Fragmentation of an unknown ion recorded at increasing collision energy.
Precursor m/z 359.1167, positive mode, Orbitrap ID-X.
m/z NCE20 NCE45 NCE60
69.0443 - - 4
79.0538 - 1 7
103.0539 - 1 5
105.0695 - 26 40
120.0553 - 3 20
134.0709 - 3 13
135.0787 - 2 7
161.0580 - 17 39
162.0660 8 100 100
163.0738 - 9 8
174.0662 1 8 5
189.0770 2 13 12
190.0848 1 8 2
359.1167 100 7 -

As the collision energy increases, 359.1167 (C17H19N4O3S+) gives way to 162.0660 (C8H8N3O+) as the dominant ion.
Question: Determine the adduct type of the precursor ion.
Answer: [M+H]+
Question: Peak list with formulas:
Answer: 189.0770 C9H9N4O+, 162.0660 C8H8N3O+, 161.0580 C8H7N3O+, 134.0709 C7H8N3+, 120.0553 C6H6N3+, 105.0695 C8H9+
Question: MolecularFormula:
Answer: C17H18N4O3S
Question: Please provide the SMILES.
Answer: c12nc3cc[nH]n3c(=O)c1CN(S(=O)(=O)c1ccccc1CC)CC2
